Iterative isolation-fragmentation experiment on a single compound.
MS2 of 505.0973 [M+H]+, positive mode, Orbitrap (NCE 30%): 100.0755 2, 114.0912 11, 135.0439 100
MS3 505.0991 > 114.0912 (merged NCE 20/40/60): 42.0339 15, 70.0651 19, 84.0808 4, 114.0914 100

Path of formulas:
C23H26IN2O3+ -(C17H14INO2)-> C6H12NO+
1. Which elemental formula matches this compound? C23H25IN2O3
2. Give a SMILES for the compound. COc1ccc(C(=O)c2c(C)n(CCN3CCOCC3)c3cc(I)ccc23)cc1
